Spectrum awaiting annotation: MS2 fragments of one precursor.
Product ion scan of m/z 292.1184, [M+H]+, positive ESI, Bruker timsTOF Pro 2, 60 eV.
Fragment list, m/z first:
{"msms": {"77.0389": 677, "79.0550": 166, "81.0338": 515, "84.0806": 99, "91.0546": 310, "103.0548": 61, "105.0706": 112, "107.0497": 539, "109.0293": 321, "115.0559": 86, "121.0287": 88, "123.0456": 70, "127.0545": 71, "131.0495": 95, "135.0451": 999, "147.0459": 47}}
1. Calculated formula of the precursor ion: C15H18NO5+
2. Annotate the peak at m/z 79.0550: C6H7+
3. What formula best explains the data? C15H17NO5
4. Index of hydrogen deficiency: 8
5. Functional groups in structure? carboxylic acid; amide; benzene ring
6. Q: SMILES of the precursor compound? O=C(O)CN(CC1CC1)C(=O)C1COc2ccccc2O1
